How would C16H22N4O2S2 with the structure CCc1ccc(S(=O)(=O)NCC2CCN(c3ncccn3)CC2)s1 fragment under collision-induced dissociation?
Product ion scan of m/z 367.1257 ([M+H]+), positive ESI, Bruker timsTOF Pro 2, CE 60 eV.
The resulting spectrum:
strong (>30%): 99.027 [C5H7S+] 108.056 [C5H6N3+] 122.072 [C6H8N3+] 148.087 [C8H10N3+]
medium (5-30%): 77.039 [C6H5+] 79.030 [C4H3N2+] 96.057 [C4H6N3+] 120.057 [C6H6N3+]
CCS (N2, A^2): 181.0
